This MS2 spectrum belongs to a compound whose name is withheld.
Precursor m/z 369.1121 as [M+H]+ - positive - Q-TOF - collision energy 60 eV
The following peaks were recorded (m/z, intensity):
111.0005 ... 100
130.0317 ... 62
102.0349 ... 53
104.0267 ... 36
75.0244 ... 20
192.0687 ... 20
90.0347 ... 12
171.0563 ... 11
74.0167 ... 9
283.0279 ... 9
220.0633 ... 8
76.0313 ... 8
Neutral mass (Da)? 368.1040. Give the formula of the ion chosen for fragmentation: C19H18ClN4O2+. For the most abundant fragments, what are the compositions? 283.0279 C15H8ClN2O2+, 192.0687 C13H8N2+, 130.0317 C8H4NO+, 111.0005 C6H4Cl+, 102.0349 C7H4N+, 90.0347 C6H4N+, 75.0244 C6H3+, 74.0167 C6H2+. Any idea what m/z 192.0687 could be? C13H8N2+. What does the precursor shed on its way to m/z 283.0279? C4H10N2. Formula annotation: C19H17ClN4O2. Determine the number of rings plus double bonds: 13. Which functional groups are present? amide; primary amine; benzene ring; pyrrolidine; aryl chloride. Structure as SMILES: c1ccc(C(=O)N2CCC(N)C2)c(-c2nc(-c3cccc(Cl)c3)no2)c1.
